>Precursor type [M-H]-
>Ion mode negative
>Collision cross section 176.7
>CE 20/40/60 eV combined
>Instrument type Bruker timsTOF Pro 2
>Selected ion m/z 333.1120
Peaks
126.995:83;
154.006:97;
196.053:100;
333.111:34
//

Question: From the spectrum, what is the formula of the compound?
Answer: C16H19ClN4O2
Question: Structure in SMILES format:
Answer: Cn1cc(CNC(=O)NC2CCCOc3cc(Cl)ccc32)cn1
